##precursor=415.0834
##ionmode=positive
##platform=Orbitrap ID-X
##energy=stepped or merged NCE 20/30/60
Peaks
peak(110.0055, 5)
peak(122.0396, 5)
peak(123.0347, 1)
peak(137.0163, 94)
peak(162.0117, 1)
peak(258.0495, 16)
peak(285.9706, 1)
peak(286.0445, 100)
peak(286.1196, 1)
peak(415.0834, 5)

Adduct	[M+H]+
Neutral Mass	414.0762
Candidate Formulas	C20H13F3N4OS (-0.2 ppm), C14H21ClF2N4O2S2 (-0.3 ppm), C11H21F3N2O7S2 (+4.6 ppm); 139 CHNOPSFCl formulas within 5 ppm
Formula	C20H13F3N4OS
Precursor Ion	C20H14F3N4OS+
Fragments	286.0445 C14H9FN3OS+; 258.0495 C13H9FN3S+; 122.0396 C7H5FN+
Smiles	O=C(CSc1nccn2nc(-c3ccc(F)cc3)cc12)Nc1ccc(F)cc1F
